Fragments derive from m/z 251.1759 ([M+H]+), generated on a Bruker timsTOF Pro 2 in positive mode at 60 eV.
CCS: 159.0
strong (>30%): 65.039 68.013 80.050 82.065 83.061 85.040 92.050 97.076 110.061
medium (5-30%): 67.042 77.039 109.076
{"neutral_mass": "250.1681", "precursor_ion": "C14H23N2O2+", "fragments": "109.076 C6H9N2+; 97.076 C5H9N2+; 85.040 C3H5N2O+; 83.061 C4H7N2+; 68.013 C3H2NO+; 65.039 C5H5+", "formula": "C14H22N2O2", "rdbe": "5", "smiles": "C1CCCC(c2nc(CC3CCCO3)no2)CC1"}
